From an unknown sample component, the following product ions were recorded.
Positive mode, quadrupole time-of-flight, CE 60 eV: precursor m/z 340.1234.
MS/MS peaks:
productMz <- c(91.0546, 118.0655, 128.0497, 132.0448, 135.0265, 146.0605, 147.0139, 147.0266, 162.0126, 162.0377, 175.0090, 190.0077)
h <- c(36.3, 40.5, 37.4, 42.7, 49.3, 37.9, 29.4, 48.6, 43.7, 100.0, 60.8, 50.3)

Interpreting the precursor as [M+H]+ gives M = 340.1234 - 1.0073, i.e. 339.1161 Da.
We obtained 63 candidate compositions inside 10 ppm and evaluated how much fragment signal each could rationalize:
C14H18FN5O2S -1.2 ppm, 100%
C17H17N5OS +2.2 ppm, 100%
C15H22N3O2PS -2.7 ppm, 100%
C16H22ClN3OS -3.2 ppm, 100%
C16H21NO5S +6.1 ppm, 84%
Fragment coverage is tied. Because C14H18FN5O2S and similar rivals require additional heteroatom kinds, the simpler C17H17N5OS is chosen (+2.2 ppm; RDBE 12).
Given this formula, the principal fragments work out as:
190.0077 C8H4N3OS+, loss of C9H14N2
175.0090 C7H3N4S+, loss of C10H15NO
162.0126 C7H4N3S+, loss of C10H14N2O
132.0448 C8H6NO+, loss of C9H12N4S
118.0655 C8H8N+, loss of C9H10N4OS
So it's CN(C)Cc1cccc(NC(=O)c2csc(-c3cnccn3)n2)c1, which fits C17H17N5OS.
